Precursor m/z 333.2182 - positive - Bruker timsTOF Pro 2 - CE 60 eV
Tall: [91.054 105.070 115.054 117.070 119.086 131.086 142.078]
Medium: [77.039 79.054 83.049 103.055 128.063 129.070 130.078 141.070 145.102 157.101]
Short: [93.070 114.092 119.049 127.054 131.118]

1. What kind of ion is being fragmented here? [M+H]+
2. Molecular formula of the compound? C19H28N2O3
3. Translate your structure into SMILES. Cc1ccccc1C1(C(=O)N2CCNC(CCO)C2)CCOCC1
